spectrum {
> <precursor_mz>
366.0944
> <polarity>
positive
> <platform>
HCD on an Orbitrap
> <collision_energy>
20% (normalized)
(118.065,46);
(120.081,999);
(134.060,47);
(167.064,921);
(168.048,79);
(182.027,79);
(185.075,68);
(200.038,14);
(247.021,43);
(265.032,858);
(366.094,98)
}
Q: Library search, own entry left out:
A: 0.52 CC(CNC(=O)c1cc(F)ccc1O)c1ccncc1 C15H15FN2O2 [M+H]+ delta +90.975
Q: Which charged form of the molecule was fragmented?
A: [M+H]+
Q: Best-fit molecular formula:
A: C16H19N3O3S2
Q: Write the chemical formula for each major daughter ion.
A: 185.075 C8H13N2OS+; 182.027 C8H8NO2S+; 168.048 C8H10NOS+; 167.064 C8H11N2S+; 120.081 C8H10N+; 118.065 C8H8N+
Q: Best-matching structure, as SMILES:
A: CCCc1nc(C)c(C(=O)NS(=O)(=O)N2CCc3ccccc32)s1
